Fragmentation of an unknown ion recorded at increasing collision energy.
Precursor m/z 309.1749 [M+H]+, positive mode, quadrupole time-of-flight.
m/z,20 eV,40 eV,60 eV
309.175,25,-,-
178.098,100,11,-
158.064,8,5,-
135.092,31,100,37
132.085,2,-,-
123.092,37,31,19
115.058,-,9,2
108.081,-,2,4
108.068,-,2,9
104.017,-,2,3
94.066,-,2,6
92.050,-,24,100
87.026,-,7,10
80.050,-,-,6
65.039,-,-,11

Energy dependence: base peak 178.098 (C9H12N3O+) at low CE -> 92.050 (C6H6N+) at high CE.
Which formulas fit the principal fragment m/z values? 178.098 C9H12N3O+, 135.092 C8H11N2+, 123.092 C7H11N2+, 92.050 C6H6N+, 87.026 C4H7S+, 65.039 C5H5+. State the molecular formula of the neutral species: C15H24N4OS. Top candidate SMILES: c1cnc(N(C)C)c(CNC(=O)N2CCSC(C)C2C)c1.
